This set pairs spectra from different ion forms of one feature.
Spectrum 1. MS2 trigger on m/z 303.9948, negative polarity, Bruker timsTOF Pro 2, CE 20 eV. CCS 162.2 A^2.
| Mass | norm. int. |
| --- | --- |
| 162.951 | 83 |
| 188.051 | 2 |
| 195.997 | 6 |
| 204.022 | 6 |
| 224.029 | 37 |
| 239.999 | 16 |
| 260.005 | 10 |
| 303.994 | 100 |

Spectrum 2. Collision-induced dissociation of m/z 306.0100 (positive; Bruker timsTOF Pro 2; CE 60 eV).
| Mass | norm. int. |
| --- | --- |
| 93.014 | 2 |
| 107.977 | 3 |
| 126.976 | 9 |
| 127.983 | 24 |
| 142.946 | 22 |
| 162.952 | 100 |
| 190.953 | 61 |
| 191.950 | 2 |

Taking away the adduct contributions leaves 305.0021 from 303.9948 as [M-H]-; 305.0027 from 306.0100 as [M+H]+.
1. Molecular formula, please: C12H10Cl2FNO3
2. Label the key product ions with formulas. from the [M+H]+ precursor, 162.952 C6H2Cl2F+, 127.983 C6H2ClF+, 126.976 C6HClF+
3. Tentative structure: O=C(O)C1CCCN1C(=O)c1cc(F)c(Cl)cc1Cl
